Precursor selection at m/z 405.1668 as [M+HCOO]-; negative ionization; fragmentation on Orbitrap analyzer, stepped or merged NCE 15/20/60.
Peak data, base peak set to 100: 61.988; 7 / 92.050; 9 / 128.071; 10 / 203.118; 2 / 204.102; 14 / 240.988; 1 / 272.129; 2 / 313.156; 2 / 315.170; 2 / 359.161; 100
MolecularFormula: C19H24N2O5
Molecule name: 1-[4-(oxane-3-amido)benzoyl]piperidine-4-carboxylic acid
Give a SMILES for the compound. O=C(O)C1CCN(C(=O)c2ccc(NC(=O)C3CCCOC3)cc2)CC1
